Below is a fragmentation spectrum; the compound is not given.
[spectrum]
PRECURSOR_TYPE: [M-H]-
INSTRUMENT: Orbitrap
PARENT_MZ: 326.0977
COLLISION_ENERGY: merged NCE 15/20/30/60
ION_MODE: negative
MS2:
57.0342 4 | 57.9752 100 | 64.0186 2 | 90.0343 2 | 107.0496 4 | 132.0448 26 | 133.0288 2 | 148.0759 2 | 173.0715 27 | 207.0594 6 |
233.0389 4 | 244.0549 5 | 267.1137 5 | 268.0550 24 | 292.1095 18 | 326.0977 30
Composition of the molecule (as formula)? C17H17N3O2S. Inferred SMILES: CC1=C(C(=O)Nc2ccccc2)C(c2ccc(C)o2)NC(=S)N1.
